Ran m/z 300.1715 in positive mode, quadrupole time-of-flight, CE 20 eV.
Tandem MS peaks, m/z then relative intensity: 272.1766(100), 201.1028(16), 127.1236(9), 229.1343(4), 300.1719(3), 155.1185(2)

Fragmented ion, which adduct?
[M+H]+
Based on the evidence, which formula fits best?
C17H21N3O2
Predicted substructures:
lactam; tertiary amine; benzene ring; piperazine
In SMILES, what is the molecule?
CC(C)C1C(=O)NCCN1Cc1cc(-c2ccccc2)on1
